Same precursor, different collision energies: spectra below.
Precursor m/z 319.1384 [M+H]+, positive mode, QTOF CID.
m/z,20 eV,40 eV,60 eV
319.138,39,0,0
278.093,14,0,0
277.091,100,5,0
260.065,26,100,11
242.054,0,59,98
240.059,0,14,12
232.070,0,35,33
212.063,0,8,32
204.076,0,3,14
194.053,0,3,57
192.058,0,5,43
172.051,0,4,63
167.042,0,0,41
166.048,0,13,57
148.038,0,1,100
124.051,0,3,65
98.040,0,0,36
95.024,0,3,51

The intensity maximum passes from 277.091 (C10H12F3N4O2+) at low energy to 148.038 (C6H5F3N+) at high energy.
fragments	277.091 C10H12F3N4O2+; 260.065 C10H9F3N3O2+; 242.054 C10H7F3N3O+; 240.059 C10H8F2N3O2+; 232.070 C9H9F3N3O+; 212.063 C9H8F2N3O+; 204.076 C10H10N3O2+; 172.051 C9H6N3O+
formula	C13H17F3N4O2
smiles	CC(C)Oc1nccnc1N1CC(C(N)=O)C(C(F)(F)F)C1
